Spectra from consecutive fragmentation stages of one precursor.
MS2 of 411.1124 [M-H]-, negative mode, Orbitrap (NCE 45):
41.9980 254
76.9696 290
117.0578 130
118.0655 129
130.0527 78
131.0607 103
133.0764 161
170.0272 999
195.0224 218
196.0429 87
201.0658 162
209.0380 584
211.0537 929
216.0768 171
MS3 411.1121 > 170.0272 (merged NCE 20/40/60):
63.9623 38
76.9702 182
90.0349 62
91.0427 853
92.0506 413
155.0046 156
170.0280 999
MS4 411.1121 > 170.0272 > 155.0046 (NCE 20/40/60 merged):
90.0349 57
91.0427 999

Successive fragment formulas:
C20H19N4O4S- -(C13H11N3O2)-> C7H8NO2S- -(CH3)-> C6H5NO2S-
1. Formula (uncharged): C20H20N4O4S
2. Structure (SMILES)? CC(=NNC(=O)c1c(-c2ccccc2)noc1C)c1ccc(NS(C)(=O)=O)cc1
3. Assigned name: N-(4-{N-[(5-methyl-3-phenyl-4-isoxazolyl)carbonyl]ethanehydrazonoyl}phenyl)methanesulfonamide
